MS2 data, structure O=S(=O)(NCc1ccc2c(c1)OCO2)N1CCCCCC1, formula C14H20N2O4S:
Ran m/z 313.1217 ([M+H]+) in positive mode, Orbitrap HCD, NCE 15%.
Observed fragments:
135.044=100%
191.085=60%
257.059=16%
313.122=14%
